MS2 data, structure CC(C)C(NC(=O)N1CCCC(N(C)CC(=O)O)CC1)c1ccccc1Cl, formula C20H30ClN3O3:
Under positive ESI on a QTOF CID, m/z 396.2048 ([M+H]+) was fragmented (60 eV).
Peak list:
98.0969 (100), 125.0156 (47), 96.0812 (7), 81.0704 (5), 69.0703 (4), 141.1030 (3), 79.0547 (3)
